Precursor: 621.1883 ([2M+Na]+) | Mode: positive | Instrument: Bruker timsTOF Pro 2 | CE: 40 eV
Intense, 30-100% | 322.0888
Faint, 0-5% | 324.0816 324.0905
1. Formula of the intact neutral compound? C14H18FNO3S
